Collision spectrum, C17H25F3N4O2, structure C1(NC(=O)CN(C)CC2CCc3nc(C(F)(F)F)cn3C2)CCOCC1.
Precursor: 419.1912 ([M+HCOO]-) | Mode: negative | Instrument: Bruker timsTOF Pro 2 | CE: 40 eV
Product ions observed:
373.1853; 100 / 246.1226; 33 / 148.0255; 14 / 126.0226; 12 / 203.0800; 12 / 272.1033; 11 / 248.1101; 8 / 171.1153; 4 / 255.1611; 4 / 208.0877; 4 / 161.0350; 4 / 180.0691; 3 / 171.1112; 3 / 374.1767; 3 / 333.1770; 3 / 233.0862; 3
